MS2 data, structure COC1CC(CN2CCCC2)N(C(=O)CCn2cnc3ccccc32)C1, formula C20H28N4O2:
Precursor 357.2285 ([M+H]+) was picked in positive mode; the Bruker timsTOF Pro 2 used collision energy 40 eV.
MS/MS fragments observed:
**+++, > 30 %** 168.102
**++, 5–30 %** 286.155,114.092,131.061,239.176,82.066,84.081
**+, ≤ 5 %** 240.150,119.061,157.077,171.092
